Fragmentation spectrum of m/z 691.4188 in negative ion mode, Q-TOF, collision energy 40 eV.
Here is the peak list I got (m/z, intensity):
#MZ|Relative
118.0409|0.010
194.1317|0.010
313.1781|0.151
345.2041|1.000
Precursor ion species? [2M-H]-. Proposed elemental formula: C17H26N6O2. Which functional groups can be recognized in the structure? amide, methoxy, pyrrolidine, pyrazole. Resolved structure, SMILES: CCC(CC)n1nc(C)cc1C(=O)N1CC(OC)CC1c1ncn[nH]1.
